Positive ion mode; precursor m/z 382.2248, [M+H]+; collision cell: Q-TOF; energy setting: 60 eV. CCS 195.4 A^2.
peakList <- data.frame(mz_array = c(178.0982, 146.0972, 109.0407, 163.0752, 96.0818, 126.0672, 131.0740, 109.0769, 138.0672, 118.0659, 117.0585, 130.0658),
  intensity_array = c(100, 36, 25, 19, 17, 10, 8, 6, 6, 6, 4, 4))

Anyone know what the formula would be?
C21H27N5O2
Connectivity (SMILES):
COc1ccnc(NC2CCN(CC(=O)N3c4ccccc4CC3C)CC2)n1
Assigned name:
2-{4-[(4-methoxypyrimidin-2-yl)amino]piperidin-1-yl}-1-(2-methyl-2,3-dihydro-1H-indol-1-yl)ethan-1-one
